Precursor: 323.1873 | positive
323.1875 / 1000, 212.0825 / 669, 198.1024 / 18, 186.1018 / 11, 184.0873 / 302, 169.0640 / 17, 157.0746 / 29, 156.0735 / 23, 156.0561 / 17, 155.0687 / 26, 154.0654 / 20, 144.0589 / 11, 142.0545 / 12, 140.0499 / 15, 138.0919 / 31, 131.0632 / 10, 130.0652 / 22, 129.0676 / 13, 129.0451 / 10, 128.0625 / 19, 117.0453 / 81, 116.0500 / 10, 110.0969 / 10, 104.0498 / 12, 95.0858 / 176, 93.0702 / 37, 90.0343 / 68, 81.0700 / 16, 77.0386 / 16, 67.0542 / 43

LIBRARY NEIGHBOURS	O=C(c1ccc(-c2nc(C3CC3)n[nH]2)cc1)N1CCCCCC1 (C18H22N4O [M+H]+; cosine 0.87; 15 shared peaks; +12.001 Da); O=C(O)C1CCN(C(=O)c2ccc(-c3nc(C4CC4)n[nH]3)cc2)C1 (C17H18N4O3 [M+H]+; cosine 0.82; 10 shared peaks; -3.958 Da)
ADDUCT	[M+H]+
FORMULA	C19H22N4O
FRAGMENTS	212.0825 C12H10N3O+, 184.0873 C11H10N3+, 95.0858 C7H11+
SMILES	O=C(c1ccc(-c2nc(C3CC3)n[nH]2)cc1)N1CC2CCCC2C1
INSTRUMENT	Bruker timsTOF Pro 2
COLLISION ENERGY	stepped 20/40/60 eV
CCS	187.2
